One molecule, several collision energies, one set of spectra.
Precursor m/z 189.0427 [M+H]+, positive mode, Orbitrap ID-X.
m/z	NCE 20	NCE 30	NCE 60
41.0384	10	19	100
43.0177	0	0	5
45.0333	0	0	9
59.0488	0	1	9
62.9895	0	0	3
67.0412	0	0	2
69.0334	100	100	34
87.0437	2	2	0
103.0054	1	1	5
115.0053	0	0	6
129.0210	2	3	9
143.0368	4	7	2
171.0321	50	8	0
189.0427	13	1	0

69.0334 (C4H5O+) is most intense at low collision energy but is overtaken by 41.0384 (C3H5+) at high collision energy.
- Annotate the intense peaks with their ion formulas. 171.0321 C7H8ClN2O+, 69.0334 C4H5O+, 41.0384 C3H5+
- Proposed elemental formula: C7H9ClN2O2
- Structure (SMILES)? CC(Cn1cc(Cl)cn1)C(=O)O
